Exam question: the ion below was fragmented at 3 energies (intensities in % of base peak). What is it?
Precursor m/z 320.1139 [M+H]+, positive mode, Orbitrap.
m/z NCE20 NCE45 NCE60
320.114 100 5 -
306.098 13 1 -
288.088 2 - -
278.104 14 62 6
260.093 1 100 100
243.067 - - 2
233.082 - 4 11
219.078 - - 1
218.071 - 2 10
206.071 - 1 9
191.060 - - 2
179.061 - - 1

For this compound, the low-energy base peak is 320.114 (C17H14N5O2+) and the high-energy base peak is 260.093 (C15H10N5+).
1. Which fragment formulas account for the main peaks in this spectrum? 306.098 C16H12N5O2+; 278.104 C15H12N5O+; 260.093 C15H10N5+
2. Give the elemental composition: C17H13N5O2
3. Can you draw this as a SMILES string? n1c(-c2nc(C(=O)OC)cc3c2[nH]c2ccccc23)ccnc1N
